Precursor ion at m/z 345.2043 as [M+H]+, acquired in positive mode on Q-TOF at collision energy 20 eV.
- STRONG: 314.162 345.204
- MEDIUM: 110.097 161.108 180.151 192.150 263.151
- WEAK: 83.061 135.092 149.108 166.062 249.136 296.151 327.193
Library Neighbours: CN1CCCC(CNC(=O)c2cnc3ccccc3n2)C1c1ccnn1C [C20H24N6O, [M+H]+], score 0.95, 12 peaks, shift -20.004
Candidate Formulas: C17H24N6O2 (+2.8 ppm), C18H29FO5 (-8.4 ppm), C18H33O2PS (+9.1 ppm), C11H29ClN6O4 (+9.1 ppm); 38 CHNOPSFCl formulas within 10 ppm
Formula: C17H24N6O2
Fragments: 314.162 C16H20N5O2+; 263.151 C13H19N4O2+; 192.150 C11H18N3+; 180.151 C10H18N3+; 161.108 C10H13N2+; 110.097 C7H12N+
Smiles: COc1cncc(C(=O)NCC2CCCN(C)C2c2ccnn2C)n1
